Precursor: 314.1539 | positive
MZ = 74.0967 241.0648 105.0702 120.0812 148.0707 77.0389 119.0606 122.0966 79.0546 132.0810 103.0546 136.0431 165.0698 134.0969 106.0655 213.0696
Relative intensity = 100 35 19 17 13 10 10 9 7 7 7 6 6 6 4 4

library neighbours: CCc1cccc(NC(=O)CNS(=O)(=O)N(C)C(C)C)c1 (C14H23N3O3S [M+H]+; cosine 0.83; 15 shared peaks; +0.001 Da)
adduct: [M+H]+
formula: C14H23N3O3S
precursor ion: C14H24N3O3S+
fragments: 241.0648 C10H13N2O3S+, 122.0966 C8H12N+, 120.0812 C8H10N+, 119.0606 C7H7N2+, 105.0702 C8H9+, 79.0546 C6H7+, 77.0389 C6H5+, 74.0967 C4H12N+
neutral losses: C4H11N (diethylamine) to 241.0648
smiles: CCc1cccc(NC(=O)CNS(=O)(=O)N(CC)CC)c1
instrument: Bruker timsTOF Pro 2
collision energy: stepped 20/40/60 eV
ccs: 174.4
